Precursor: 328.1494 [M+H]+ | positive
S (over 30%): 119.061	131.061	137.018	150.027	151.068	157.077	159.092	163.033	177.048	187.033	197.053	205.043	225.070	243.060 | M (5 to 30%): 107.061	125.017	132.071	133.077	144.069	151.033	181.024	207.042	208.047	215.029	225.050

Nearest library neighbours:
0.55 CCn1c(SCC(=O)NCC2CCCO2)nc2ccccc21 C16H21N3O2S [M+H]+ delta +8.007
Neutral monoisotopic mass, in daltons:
327.1417
Formula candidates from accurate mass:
C15H22FN3O2S (+1.4 ppm), C10H25N5O3S2 (+6.9 ppm), C12H26NO7P (-7.8 ppm), C12H24Cl2FN5 (+8.7 ppm); 40 CHNOPSFCl formulas within 10 ppm
What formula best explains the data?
C15H22FN3O2S
For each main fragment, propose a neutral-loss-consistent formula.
243.060 C10H12FN2O2S+, 205.043 C10H9N2OS+, 177.048 C9H9N2S+, 163.033 C8H7N2S+, 159.092 C10H11N2+
What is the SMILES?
O=S(=O)(c1cccnc1N1CCCC(F)C1)N1CCCCC1
Instrument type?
Bruker timsTOF Pro 2
Collision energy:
40 eV
CCS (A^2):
172.4
